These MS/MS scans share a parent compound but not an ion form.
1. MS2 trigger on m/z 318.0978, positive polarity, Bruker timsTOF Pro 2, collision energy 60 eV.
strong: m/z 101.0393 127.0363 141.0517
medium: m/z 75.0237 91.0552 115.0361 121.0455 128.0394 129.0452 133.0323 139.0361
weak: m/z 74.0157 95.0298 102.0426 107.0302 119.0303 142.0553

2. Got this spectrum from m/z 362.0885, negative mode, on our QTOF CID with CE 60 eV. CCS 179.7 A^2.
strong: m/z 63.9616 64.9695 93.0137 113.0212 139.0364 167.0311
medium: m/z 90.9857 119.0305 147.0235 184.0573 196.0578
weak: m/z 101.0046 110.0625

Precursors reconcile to 317.0905 from 318.0978 as [M+H]+; 317.0903 from 362.0885 as [M+HCOO]-.
Formula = C14H17F2NO3S
Fragments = from the [M+HCOO]- precursor, 139.0364 C8H5F2-; 113.0212 C6H3F2-; 93.0137 C6H2F-; 64.9695 HO2S-; 63.9616 O2S-
Smiles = O=C(CCc1ccc(F)c(F)c1)NCC1CCS(=O)(=O)C1
